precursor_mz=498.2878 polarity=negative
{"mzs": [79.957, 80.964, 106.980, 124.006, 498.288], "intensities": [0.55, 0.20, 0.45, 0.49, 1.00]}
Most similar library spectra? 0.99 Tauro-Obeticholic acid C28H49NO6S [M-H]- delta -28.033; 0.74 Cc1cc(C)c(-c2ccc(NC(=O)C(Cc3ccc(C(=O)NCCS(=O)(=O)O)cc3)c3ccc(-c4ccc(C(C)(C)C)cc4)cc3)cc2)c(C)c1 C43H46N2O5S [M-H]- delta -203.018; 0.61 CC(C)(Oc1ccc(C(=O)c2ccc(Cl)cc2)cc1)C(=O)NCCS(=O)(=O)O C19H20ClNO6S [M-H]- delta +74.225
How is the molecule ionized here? [M-H]-
Monoisotopic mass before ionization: 499.2968
Formula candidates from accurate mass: C24H42ClF4N3O (-0.4 ppm), C21H46ClN5O4S (-1.7 ppm), C24H47F2NO3S2 (-2.9 ppm), C20H44ClFN7O2P (-3.2 ppm), C26H45NO6S (-3.4 ppm); 52 CHNOPSFCl formulas within 5 ppm
Molecular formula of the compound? C26H45NO6S
In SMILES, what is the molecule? C(=O)(CCC(C)C1CCC2C3C(O)CC4CC(O)CCC4(C)C3CCC12C)NCCS(=O)(=O)O
Instrument: Orbitrap ID-X
Collision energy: NCE 60
